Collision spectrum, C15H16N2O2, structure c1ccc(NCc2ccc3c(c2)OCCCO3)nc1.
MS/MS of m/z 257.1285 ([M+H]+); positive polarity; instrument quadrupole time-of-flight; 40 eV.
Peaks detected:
135.0447 1.00 (C8H7O2+)
163.0761 0.52 (C10H11O2+)
123.0447 0.21 (C7H7O2+)
107.0607 0.18 (C6H7N2+)
77.0387 0.11 (C6H5+)
117.0704 0.10 (C9H9+)
79.0545 0.09 (C6H7+)
107.0494 0.09 (C7H7O+)
91.0543 0.06 (C7H7+)
78.0340 0.06 (C5H4N+)
115.0547 0.05 (C9H7+)
105.0336 0.05 (C7H5O+)
Ion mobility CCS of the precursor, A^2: 158.4
